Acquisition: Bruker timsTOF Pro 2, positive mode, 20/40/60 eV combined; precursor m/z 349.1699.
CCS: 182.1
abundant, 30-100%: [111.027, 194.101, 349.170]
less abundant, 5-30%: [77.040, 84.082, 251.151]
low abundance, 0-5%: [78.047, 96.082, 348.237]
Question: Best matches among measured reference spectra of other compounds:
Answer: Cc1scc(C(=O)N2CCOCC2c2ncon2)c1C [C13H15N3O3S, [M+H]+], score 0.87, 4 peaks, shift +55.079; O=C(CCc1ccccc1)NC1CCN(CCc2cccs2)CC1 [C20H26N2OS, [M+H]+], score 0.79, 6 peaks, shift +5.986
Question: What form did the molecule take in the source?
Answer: [M+H]+
Question: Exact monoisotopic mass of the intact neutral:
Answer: 348.1620
Question: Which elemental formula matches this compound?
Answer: C17H24N4O2S
Question: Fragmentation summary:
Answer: 251.151 C12H19N4O2+, 194.101 C11H16NS+, 111.027 C6H7S+, 84.082 C5H10N+, 77.040 C6H5+
Question: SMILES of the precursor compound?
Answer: CCOC(=O)c1c[nH]n(C2CCN(CCc3cccs3)CC2)c1=N
